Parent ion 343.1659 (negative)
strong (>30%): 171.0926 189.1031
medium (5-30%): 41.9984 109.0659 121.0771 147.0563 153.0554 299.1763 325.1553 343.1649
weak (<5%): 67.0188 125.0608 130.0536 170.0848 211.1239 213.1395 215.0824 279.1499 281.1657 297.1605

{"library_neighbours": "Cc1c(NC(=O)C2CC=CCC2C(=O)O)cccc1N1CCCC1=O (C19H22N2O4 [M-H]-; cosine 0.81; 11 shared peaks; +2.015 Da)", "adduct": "[M-H]-", "candidate_formulas": "C9H22F2N8O4 (-0.1 ppm), C19H24N2O4 (-1.3 ppm), C13H25N6O3P (+1.7 ppm), C12H30ClN4O3P (-3.6 ppm), C14H27F3N2O2S (-3.9 ppm); 25 CHNOPSFCl formulas within 5 ppm", "formula": "C19H24N2O4", "groups": "carboxylic acid, amide, benzene ring", "smiles": "Cc1c(NC(=O)C2CC2)cccc1NC(=O)C1CCCCC1C(=O)O", "instrument": "Orbitrap ID-X, MSn scans merged into one pseudo-MS2", "collision_energy": "NCE 20/30/40/60 merged"}
